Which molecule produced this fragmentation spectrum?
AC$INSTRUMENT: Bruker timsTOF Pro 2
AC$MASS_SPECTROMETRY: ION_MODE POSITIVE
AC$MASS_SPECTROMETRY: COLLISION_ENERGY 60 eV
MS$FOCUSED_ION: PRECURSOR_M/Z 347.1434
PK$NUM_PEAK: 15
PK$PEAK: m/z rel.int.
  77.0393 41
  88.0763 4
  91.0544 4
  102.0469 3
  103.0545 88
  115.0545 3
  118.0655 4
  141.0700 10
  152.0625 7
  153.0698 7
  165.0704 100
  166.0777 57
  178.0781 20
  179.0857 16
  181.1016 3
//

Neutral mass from [M+H]+: 347.1434 - 1.0073 = 346.1361 Da.
Formula: C18H22N2O3S, +2.9 ppm, RDBE 9 (one of 79 candidates at 10 ppm).
Fragment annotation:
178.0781 C14H10+, loss of C4H13N2O3S
166.0777 C13H10+, loss of C5H13N2O3S
165.0704 C13H9+, loss of C5H14N2O3S
103.0545 C8H7+, loss of C10H16N2O3S
77.0393 C6H5+, loss of C12H18N2O3S; phenyl
Pieces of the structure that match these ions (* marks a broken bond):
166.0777 *C(c1ccccc1)c1ccccc1
165.0704 *C(c1ccccc1)c1ccccc1
Our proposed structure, O=S(=O)(NCC(c1ccccc1)c1ccccc1)N1CCOCC1, matches the formula C18H22N2O3S.
Isomers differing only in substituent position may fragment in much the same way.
